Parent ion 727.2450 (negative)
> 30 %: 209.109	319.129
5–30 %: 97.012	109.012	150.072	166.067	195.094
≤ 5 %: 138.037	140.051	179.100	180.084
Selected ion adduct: [2M-H]-. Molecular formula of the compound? C18H21FN2O3S. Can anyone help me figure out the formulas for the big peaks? 319.129 C17H20FN2OS-, 209.109 C11H14FN2O-, 195.094 C10H12FN2O-. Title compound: 4-{[4-(4-fluoro-3-methoxyphenyl)piperazin-1-yl]methyl}-5-methylthiophene-2-carboxylic acid. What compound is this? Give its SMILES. COc1cc(N2CCN(Cc3cc(C(=O)O)sc3C)CC2)ccc1F. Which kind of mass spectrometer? Bruker timsTOF Pro 2. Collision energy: 60 eV. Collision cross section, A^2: 267.1.
